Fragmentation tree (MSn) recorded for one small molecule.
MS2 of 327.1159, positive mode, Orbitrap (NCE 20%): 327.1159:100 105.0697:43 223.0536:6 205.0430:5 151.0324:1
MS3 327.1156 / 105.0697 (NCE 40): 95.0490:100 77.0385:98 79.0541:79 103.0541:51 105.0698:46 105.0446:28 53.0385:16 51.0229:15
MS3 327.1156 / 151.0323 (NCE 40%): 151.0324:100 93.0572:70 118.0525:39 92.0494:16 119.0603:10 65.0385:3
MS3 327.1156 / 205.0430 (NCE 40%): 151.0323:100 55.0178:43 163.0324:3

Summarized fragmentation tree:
C18H19N2O2S+, minus C10H10N2O2S gives C8H9+
C18H19N2O2S+, minus C11H12O2 gives C7H7N2S+
C18H19N2O2S+, minus C8H10O gives C10H9N2OS+
{"adduct": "[M+H]+", "formula": "C18H18N2O2S", "smiles": "O=C(O)CCn1c(SCCc2ccccc2)nc2ccccc21"}
